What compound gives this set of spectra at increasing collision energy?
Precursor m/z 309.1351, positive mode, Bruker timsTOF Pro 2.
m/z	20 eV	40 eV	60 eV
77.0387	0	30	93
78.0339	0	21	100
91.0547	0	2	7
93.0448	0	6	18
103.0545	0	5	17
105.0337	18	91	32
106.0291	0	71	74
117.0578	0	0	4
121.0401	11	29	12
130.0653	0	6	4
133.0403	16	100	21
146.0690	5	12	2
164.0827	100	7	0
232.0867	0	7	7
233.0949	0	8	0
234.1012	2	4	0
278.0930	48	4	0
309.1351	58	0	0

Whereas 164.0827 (C8H10N3O+) is the most intense fragment under gentle conditions, 78.0339 (C5H4N+) prevails under harsh ones.
Adduct: [M+H]+
Fragments: 278.0930 C16H12N3O2+, 164.0827 C8H10N3O+, 133.0403 C7H5N2O+, 121.0401 C6H5N2O+, 106.0291 C6H4NO+, 93.0448 C5H5N2+, 78.0339 C5H4N+, 77.0387 C6H5+
Formula: C17H16N4O2
Name: N-methyl-2-{[(5-phenyl-1,2-oxazol-3-yl)methyl]amino}pyridine-3-carboxamide
Smiles: CNC(=O)c1cccnc1NCc1cc(-c2ccccc2)on1
